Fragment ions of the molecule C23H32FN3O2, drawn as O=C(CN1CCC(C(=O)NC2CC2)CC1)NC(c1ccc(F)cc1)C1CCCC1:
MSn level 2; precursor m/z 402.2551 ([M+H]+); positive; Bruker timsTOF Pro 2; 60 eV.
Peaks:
181.1339 | 0.13
152.1075 | 0.05
138.0922 | 0.05
135.0610 | 0.03
124.0764 | 0.06
109.0451 | 1.00
96.0813 | 0.13
83.0297 | 0.06
Collision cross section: 207.8
